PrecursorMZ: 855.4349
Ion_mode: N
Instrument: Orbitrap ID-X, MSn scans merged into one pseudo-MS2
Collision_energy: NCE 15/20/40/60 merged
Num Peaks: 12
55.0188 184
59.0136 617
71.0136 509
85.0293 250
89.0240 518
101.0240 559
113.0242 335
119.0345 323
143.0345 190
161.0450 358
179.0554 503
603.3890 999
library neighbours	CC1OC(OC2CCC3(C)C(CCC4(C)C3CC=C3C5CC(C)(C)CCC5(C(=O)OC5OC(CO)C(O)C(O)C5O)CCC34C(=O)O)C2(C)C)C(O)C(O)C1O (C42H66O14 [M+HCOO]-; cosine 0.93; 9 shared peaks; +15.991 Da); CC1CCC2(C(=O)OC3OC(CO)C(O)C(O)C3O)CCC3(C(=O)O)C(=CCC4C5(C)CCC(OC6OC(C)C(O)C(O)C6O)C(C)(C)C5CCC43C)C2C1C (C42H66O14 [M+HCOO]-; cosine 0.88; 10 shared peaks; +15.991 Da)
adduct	[M+HCOO]-
neutral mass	810.4402
formula	C42H66O15
fragments	603.3890 C35H55O8-, 101.0240 C4H5O3-, 59.0136 C2H3O2-
rdbe	10
class	Prenol lipids / Terpene glycosides
np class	Terpenoids; Triterpenoids; Ursane and Taraxastane triterpenoids
smiles	CC1CCC2(C(=O)OC3OC(CO)C(O)C(O)C3O)CCC3(C(=O)O)C(=CCC4C5(C)CCC(OC6OC(CO)C(O)C(O)C6O)C(C)(C)C5CCC43C)C2C1C
main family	Rubiaceae
